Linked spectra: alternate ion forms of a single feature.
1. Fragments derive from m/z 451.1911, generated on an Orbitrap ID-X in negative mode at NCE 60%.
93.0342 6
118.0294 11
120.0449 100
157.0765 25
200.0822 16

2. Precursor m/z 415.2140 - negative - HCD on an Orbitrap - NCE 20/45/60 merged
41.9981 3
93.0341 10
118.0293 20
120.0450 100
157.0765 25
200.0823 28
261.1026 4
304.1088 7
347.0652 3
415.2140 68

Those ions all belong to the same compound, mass 416.2217 from 451.1911 as [M+Cl]-; 416.2213 from 415.2140 as [M-H]-.
What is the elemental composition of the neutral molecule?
C25H28N4O2
Assigned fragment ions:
from the [M+Cl]- precursor, 200.0822 C11H10N3O-; 157.0765 C10H9N2-; 120.0449 C7H6NO-; 118.0294 C7H4NO-; 93.0342 C6H5O-
What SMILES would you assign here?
c1ccc2c(c1)OC1(CCN(C)CC1)CC2NC(=O)c1nc(-c2ccccc2)[nH]c1C
